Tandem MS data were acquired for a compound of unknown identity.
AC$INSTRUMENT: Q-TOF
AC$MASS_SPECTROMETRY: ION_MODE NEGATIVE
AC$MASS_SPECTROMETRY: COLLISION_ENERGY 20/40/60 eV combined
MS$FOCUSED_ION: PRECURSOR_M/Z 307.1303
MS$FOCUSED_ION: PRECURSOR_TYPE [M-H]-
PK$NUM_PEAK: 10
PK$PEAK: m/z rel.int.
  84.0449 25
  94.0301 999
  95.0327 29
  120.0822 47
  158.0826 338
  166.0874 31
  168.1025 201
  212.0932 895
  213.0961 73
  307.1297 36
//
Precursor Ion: C15H19N2O5-
Formula: C15H20N2O5
Rdbe: 7
Smiles: O=C(O)CN(C(=O)CCn1ccccc1=O)C1CCOCC1
